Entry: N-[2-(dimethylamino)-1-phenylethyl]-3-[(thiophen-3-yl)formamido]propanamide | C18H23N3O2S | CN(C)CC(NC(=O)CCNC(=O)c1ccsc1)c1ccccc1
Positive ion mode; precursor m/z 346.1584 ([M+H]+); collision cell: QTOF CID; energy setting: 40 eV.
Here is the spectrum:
91.055 : 2 C7H7+; 103.054 : 5 C8H7+; 105.070 : 5 C8H9+; 110.990 : 13 C5H3OS+; 120.081 : 100 C8H10N+; 128.017 : 3 C5H6NOS+; 132.081 : 3 C9H10N+; 133.089 : 19 C9H11N+; 140.017 : 2 C6H6NOS+; 148.113 : 64 C10H14N+; 174.092 : 56 C11H12NO+; 181.043 : 3 C8H9N2OS+.
